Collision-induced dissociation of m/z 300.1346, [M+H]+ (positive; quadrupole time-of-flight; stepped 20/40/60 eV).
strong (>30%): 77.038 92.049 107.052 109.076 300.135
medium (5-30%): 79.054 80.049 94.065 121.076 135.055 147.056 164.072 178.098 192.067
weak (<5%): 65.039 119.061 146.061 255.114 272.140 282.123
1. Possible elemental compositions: C8H19ClFN7O2 (+0.1 ppm), C16H17N3O3 (+1.1 ppm), C13H18FN3O4 (-2.7 ppm), C12H21F3NO2P (+3.8 ppm), C14H22NO4P (-4.4 ppm); 31 CHNOPSFCl formulas within 10 ppm
2. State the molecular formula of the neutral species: C16H17N3O3
3. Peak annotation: 178.098 C9H12N3O+, 164.072 C9H10NO2+, 135.055 C7H7N2O+, 109.076 C6H9N2+, 94.065 C6H8N+, 92.049 C6H6N+, 80.049 C5H6N+, 77.038 C6H5+
4. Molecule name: 2-phenoxy-N-({[(pyridin-3-yl)methyl]carbamoyl}methyl)acetamide
5. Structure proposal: O=C(CNC(=O)COc1ccccc1)NCc1cccnc1
